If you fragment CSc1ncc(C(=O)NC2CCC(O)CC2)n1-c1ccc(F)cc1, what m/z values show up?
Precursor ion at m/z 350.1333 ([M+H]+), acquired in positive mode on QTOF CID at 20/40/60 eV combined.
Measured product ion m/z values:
m/e & Intensity & annotation \\
350.134 & 1000 & C17H21FN3O2S+ \\
91.055 & 643 &  \\
193.023 & 383 & C9H6FN2S+ \\
209.055 & 259 & C10H10FN2S+ \\
194.031 & 222 & C9H7FN2S+ \\
148.113 & 187 &  \\
252.060 & 183 & C11H11FN3OS+ \\
162.038 & 109 &  \\
136.056 & 96 &  \\
109.045 & 84 & C7H6F+ \\
236.029 & 77 & C10H7FN3OS+ \\
220.010 & 69 & C10H5FN2OS+ \\
CCS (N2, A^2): 185.9
